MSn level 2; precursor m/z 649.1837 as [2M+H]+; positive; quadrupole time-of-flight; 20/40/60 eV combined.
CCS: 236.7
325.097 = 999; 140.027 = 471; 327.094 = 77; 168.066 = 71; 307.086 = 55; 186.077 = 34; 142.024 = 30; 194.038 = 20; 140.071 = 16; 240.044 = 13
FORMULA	C15H17ClN2O4
FRAGMENTS	186.077 C8H12NO4+, 168.066 C8H10NO3+, 140.027 C7H7ClN+
RDBE	8
SMILES	CC(CNC(=O)C1CC(=O)N(c2ccccc2Cl)C1)C(=O)O
